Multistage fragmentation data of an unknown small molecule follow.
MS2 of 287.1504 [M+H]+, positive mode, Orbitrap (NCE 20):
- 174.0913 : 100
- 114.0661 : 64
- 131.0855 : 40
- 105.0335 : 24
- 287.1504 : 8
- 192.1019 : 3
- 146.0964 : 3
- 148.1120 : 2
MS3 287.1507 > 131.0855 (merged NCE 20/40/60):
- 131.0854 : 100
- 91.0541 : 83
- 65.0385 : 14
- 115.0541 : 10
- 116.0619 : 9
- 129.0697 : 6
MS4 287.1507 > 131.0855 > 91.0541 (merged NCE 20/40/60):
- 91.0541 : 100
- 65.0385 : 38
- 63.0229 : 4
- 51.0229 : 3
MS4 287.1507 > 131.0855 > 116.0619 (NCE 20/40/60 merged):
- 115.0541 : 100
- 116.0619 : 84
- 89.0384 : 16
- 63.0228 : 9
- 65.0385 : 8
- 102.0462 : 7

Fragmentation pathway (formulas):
C15H19N4O2+ -(C5H8N4O2)-> C10H11+ -(C3H4)-> C7H7+
C15H19N4O2+ -(C5H8N4O2)-> C10H11+ -(CH3)-> C9H8+
formula: C15H18N4O2
smiles: Cc1nc(CNC(=O)N2CCCC2c2ccccc2)no1
